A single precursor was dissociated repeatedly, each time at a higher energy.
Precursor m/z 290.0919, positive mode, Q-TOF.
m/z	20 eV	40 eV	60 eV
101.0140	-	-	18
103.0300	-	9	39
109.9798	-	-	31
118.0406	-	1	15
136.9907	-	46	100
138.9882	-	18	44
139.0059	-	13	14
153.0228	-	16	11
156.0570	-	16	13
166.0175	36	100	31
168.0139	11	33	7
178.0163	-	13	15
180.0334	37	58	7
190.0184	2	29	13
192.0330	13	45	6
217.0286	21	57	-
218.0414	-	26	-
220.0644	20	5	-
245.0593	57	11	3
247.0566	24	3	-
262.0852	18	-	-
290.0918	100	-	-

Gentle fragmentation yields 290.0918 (C12H13ClN7+) as the main ion, while stronger fragmentation makes 136.9907 (C6H2ClN2+) the main ion.
{"adduct": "[M+H]+", "formula": "C12H12ClN7", "smiles": "c1nc(N2CCCC(c3nnn[nH]3)C2)c(Cl)cc1C#N"}
